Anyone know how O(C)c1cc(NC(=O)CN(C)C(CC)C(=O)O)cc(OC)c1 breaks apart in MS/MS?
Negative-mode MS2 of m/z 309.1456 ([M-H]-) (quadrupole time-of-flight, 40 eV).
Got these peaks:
{(128.072,2) [C6H10NO2-] | (137.049,33) [C7H7NO2-] | (149.012,27) | (152.072,34) [C8H10NO2-] | (163.028,8) [C8H5NO3-] | (164.036,100) [C8H6NO3-] | (178.051,17) [C9H8NO3-] | (223.109,18) [C11H15N2O3-] | (265.156,7) [C14H21N2O3-]}
